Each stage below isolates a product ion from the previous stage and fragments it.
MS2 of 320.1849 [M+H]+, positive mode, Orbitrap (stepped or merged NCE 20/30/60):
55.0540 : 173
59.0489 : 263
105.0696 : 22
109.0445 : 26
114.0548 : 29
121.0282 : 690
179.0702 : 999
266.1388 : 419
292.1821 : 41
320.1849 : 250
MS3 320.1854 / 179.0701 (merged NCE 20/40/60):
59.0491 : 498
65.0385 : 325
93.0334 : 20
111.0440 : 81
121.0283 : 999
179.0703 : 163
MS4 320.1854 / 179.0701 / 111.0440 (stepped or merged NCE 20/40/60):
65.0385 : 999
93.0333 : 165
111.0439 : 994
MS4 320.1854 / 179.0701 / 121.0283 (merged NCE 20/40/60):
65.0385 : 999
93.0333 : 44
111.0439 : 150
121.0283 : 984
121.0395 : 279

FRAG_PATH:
C18H26NO4+, minus C8H15NO gives C10H11O3+, minus C4H4O gives C6H7O2+
C18H26NO4+, minus C8H15NO gives C10H11O3+, minus C3H6O gives C7H5O2+
1. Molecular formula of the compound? C18H25NO4
2. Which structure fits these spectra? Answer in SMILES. COCCOc1ccc(C(=O)N2CCC(OCC3CC3)C2)cc1
